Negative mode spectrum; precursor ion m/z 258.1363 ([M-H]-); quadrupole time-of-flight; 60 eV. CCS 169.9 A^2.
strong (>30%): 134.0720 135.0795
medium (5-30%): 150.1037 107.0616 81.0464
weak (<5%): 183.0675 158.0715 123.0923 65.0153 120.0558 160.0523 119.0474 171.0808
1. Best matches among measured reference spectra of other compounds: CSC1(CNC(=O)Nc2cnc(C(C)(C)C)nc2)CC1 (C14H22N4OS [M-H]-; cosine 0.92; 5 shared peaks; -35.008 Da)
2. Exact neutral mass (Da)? 259.1433
3. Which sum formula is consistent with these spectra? C13H17N5O
4. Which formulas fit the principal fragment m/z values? 150.1037 C8H12N3-; 134.0720 C7H8N3-; 81.0464 C4H5N2-
5. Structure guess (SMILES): Cn1cc(C(=O)Nc2cnc(C(C)(C)C)nc2)cn1
